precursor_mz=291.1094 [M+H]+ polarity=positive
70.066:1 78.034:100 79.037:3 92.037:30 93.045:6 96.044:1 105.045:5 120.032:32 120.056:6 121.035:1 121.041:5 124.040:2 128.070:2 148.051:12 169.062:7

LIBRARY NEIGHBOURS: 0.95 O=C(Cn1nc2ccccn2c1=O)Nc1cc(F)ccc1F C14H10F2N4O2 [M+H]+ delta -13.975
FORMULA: C13H14N4O4
SMILES: O=C(O)C1CCN(C(=O)Cn2nc3ccccn3c2=O)C1
INSTRUMENT: Bruker timsTOF Pro 2
COLLISION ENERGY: 60 eV
CCS: 162.4
